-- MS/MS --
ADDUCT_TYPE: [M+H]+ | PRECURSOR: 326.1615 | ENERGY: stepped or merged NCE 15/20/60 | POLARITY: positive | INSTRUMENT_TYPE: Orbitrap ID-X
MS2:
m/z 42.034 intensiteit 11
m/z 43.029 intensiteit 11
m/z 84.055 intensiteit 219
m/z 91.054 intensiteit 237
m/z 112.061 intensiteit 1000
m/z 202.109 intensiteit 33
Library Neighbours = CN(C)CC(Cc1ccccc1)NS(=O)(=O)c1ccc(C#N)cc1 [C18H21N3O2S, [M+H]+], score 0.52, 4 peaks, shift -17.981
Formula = C17H19N5O2
Name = N-[4-(benzyloxy)-3-methoxybenzyl]-N-(2-methyl-2H-tetraazol-5-yl)amine
Smiles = COc1cc(CNc2nnn(C)n2)ccc1OCc1ccccc1
